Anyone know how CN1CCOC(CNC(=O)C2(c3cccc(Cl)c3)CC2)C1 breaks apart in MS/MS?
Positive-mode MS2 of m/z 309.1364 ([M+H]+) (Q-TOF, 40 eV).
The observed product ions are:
STRONG [> 30 %]: 115.055	116.063	151.032. MEDIUM [5–30 %]: 114.092. WEAK [≤ 5 %]: 86.098	149.016.
